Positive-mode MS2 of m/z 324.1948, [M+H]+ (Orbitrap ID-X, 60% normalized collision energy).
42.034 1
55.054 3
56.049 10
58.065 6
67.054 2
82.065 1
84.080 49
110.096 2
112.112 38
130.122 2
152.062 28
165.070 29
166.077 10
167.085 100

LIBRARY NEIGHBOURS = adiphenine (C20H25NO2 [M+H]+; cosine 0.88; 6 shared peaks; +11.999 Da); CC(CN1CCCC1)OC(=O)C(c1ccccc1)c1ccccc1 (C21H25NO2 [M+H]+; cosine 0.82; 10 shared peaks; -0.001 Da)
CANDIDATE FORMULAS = C16H26ClN5 (-0.5 ppm), C14H30FN3S2 (+3.1 ppm), C21H25NO2 (-3.1 ppm), C12H27FN5O2P (-3.5 ppm); 12 CHNOPSFCl formulas within 5 ppm
FORMULA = C21H25NO2
CLASS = Diphenylmethanes
GROUPS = ester; tertiary amine; benzene ring; piperidine
NAME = piperidolate
SMILES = O=C(OC1CCCN(CC)C1)C(c1ccccc1)c1ccccc1
